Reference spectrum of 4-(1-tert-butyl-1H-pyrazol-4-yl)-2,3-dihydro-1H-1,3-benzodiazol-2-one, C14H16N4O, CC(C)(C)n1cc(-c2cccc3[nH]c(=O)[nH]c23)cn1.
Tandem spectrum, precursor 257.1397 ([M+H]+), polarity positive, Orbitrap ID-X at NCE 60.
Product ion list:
strong (>30%): 57.070 [C4H9+] 146.071 147.055
medium (5-30%): 103.054 105.045 [C6H5N2+] 119.060 129.045 130.065 131.060 132.068 144.056 156.056 173.082 [C9H9N4+] 174.066 184.051 [C10H6N3O+] 201.077 [C10H9N4O+]
weak (<5%): 104.049 [C7H6N+] 145.076 159.079
